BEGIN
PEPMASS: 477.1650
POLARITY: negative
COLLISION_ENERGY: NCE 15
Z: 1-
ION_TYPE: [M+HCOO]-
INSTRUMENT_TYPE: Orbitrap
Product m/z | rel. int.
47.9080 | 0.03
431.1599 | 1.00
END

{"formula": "C20H24F4N2O4", "smiles": "CC(C)(C)OC(=O)N1CCC(C(=O)NCC(=O)c2ccc(F)c(C(F)(F)F)c2)CC1"}
